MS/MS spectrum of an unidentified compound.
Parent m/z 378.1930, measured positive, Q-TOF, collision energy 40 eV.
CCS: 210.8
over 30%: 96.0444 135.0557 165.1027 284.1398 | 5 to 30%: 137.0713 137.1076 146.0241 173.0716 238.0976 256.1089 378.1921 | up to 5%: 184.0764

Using [M+H]+, the arithmetic 378.1930 - 1.0073 gives 377.1857 Da for M.
Against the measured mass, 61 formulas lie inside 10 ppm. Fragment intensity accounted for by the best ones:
C16H26F3N5S -1.0 ppm, 100%
C21H23N5O2 +1.5 ppm, 100%
C16H24ClN9 +3.7 ppm, 100%
C13H28ClN9S -5.2 ppm, 100%
C14H28FN7S2 +6.8 ppm, 100%
Fragment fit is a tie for C21H23N5O2 and C16H24ClN9. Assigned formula C21H23N5O2 (+1.5 ppm, RDBE 13).
Working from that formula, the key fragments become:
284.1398 C16H18N3O2+, loss of C5H6N2
165.1027 C9H13N2O+, loss of C12H11N3O
146.0241 C8H4NO2+, loss of C13H20N4
137.1076 C8H13N2+, loss of C13H11N3O2
135.0557 C7H7N2O+, loss of C14H17N3O
Matched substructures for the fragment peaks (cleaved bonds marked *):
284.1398 *C(=O)c1cccc(NC(=O)c2cc(C(C)C)nn2CC)c1
165.1027 *C(=O)c1cc(C(C)C)nn1CC
146.0241 *C(=O)Nc1cccc(C(*)=O)c1
137.1076 *c1cc(C(C)C)nn1CC
In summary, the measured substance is CCn1nc(C(C)C)cc1C(=O)Nc1cccc(C(=O)Nc2ccncc2)c1, of composition C21H23N5O2.
